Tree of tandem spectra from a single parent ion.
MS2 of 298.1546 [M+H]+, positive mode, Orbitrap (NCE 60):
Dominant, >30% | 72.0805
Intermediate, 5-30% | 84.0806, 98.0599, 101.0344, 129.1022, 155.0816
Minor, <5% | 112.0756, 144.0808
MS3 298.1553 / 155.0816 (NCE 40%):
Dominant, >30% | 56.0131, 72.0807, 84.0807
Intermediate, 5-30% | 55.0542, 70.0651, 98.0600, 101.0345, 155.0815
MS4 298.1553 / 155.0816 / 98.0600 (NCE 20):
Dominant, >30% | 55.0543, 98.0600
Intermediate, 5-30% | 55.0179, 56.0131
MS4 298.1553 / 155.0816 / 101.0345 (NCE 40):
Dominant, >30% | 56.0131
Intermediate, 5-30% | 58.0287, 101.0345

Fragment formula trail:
C17H20N3O2+, minus C10H9N gives C7H11N2O2+, minus C2H3NO gives C5H8NO+
C17H20N3O2+, minus C10H9N gives C7H11N2O2+, minus C4H6 gives C3H5N2O2+
formula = C17H19N3O2
smiles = O=C(NCC(=O)N1CCCC1)Nc1ccc2ccccc2c1
